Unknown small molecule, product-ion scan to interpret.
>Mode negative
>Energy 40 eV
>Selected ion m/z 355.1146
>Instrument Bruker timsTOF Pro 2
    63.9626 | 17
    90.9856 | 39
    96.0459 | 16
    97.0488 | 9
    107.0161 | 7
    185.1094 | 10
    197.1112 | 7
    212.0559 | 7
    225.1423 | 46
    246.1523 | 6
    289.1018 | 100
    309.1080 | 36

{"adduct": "[M+HCOO]-", "precursor_ion": "C13H21F2N2O5S-", "neutral_losses": "CH2O2 (formic acid from the adduct) to 309.1080", "formula": "C12H20F2N2O3S", "rdbe": "3", "smiles": "O=C(CN1CCCS1(=O)=O)NCC1CCC(F)(F)CC1"}
